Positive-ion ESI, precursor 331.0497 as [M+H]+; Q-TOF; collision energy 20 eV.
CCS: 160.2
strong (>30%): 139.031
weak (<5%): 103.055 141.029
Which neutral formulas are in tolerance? C11H14ClF3N2O2S (+2.3 ppm), C9H11ClN8O2S (+3.0 ppm), C11H8F6N2O3 (-4.5 ppm), C17H12ClFN2S (+9.2 ppm); 103 CHNOPSFCl formulas within 10 ppm
Candidate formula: C11H14ClF3N2O2S
What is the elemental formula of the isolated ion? C11H15ClF3N2O2S+
Functional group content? sulfonamide, benzene ring, trifluoromethyl, aryl chloride
Structural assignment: CN(CCc1ccc(Cl)cc1)S(=O)(=O)NCC(F)(F)F
